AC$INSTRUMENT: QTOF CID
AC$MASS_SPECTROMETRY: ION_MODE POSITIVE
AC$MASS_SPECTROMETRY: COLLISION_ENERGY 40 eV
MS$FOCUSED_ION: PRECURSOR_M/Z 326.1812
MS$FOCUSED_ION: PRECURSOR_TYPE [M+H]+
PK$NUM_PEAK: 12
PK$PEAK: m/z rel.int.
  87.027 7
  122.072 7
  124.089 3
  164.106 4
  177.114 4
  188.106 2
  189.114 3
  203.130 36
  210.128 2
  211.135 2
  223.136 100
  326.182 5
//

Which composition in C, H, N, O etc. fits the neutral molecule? C15H24FN5S
Best-matching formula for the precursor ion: C15H25FN5S+
Note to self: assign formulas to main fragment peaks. 223.136 C11H16FN4+, 203.130 C11H15N4+, 164.106 C8H12N4+, 122.072 C6H8N3+, 87.027 C4H7S+
Report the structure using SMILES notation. CN(C)c1nccc(N2CC(F)CC2CNC2CCSC2)n1
Proposed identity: 4-[(2S,4S)-4-fluoro-2-{[(thiolan-3-yl)amino]methyl}pyrrolidin-1-yl]-N,N-dimethylpyrimidin-2-amine
